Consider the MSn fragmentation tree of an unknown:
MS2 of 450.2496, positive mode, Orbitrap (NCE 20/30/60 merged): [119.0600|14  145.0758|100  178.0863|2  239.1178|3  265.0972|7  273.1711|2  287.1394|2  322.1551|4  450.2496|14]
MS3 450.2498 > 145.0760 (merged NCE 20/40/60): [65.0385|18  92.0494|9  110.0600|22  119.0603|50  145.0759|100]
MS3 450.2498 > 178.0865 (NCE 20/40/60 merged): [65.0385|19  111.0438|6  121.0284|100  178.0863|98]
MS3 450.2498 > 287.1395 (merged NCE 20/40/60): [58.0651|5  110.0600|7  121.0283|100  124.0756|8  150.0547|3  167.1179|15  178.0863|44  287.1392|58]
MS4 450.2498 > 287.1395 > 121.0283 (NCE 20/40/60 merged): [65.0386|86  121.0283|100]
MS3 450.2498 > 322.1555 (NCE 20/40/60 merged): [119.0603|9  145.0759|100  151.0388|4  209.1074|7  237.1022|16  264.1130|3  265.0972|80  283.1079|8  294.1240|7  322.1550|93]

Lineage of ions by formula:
C25H32N5O3+ -(C16H23N3O3)-> C9H9N2+
C25H32N5O3+ -(C15H20N4O)-> C10H12NO2+
C25H32N5O3+ -(C9H13N3)-> C16H19N2O3+ -(C9H14N2O)-> C7H5O2+
C25H32N5O3+ -(C6H12N2O)-> C19H20N3O2+
adduct	[M+H]+
formula	C25H31N5O3
smiles	Cc1ccc2nc(COc3ccccc3C(=O)NCCCN3CCCC(C(N)=O)C3)cn2c1
